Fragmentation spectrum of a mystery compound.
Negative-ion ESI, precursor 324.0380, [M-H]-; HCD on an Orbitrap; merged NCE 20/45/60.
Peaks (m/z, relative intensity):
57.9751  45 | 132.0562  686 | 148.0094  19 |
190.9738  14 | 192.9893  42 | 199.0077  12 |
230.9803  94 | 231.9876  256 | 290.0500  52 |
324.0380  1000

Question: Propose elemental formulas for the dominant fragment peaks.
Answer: 231.9876 C9H4N4S2-; 230.9803 C9H3N4S2-
Question: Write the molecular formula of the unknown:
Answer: C15H11N5S2
Question: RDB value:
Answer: 13
Question: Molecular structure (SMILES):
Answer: Cc1ccncc1Nc1nc(-c2ccc3nsnc3c2)cs1
